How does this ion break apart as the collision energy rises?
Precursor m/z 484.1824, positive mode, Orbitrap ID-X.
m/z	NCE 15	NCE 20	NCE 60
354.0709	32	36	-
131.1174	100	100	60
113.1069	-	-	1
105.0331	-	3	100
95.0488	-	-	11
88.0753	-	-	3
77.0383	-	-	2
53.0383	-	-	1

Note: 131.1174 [C6H15N2O+] is the top peak at low CE, replaced by 105.0331 [C7H5O+] once the energy is high.
Note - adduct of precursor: [M+H]+
What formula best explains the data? C26H30ClN3O2S
Connectivity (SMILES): CCc1cc(C(c2ccc(Cl)cc2)N2CCN(CCO)CC2)c(NC(=O)c2ccccc2)s1
